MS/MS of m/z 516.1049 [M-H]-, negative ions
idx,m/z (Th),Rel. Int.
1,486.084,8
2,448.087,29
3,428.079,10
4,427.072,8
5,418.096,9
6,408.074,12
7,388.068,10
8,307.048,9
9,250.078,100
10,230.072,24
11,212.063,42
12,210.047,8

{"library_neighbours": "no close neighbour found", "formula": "C25H14F7N5", "class": "Diazines / Pyridazines and derivatives", "name": "Tegobuvir", "smiles": "Fc1ccccc1-c1nc2ccn(Cc3ccc(-c4ccc(C(F)(F)F)cc4C(F)(F)F)nn3)cc-2n1", "instrument": "Orbitrap ID-X", "collision_energy": "NCE 60%"}
